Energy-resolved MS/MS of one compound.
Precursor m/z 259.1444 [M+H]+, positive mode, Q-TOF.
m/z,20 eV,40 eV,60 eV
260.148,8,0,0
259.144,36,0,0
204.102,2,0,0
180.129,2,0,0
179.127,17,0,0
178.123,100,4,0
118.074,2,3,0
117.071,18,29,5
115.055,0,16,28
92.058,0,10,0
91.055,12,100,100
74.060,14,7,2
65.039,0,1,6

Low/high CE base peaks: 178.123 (C11H16NO+) / 91.055 (C7H7+).
1. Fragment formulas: 178.123 C11H16NO+, 117.071 C9H9+, 115.055 C9H7+, 91.055 C7H7+, 74.060 C3H8NO+
2. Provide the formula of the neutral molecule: C15H18N2O2
3. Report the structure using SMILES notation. C#CCNC(=O)N1CCOC(Cc2ccccc2)C1
